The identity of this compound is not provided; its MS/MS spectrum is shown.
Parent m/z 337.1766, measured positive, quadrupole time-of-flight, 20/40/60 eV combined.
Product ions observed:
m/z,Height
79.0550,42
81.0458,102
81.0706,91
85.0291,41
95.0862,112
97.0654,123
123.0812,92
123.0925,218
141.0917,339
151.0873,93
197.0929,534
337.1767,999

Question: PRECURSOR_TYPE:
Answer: [M+H]+
Question: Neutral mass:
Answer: 336.1685
Question: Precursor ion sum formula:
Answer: C17H25N2O5+
Question: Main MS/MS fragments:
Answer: 197.0929 C9H13N2O3+; 141.0917 C8H13O2+; 123.0925 C7H11N2+; 97.0654 C6H9O+; 95.0862 C7H11+
Question: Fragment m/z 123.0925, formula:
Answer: C7H11N2+
Question: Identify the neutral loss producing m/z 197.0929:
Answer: C8H12O2
Question: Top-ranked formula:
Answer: C17H24N2O5
Question: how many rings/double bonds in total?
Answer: 7
Question: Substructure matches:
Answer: carboxylic acid; amide; piperidine
Question: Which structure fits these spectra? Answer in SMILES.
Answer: O=C(O)c1cc(C2CCN(C(=O)CCC3CCCCO3)CC2)no1
Question: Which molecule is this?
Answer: 3-{1-[3-(oxan-2-yl)propanoyl]piperidin-4-yl}-1,2-oxazole-5-carboxylic acid
